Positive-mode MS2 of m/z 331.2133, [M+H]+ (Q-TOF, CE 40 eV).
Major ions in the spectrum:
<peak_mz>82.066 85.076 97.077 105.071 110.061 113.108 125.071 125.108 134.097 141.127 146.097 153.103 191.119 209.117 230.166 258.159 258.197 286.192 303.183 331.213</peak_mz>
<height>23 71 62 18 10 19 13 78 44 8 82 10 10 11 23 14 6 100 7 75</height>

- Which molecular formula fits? C18H26N4O2
- Propose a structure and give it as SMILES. CC(c1ccccc1)C(NC(=O)C1CN2CCCN1CC2)C(N)=O
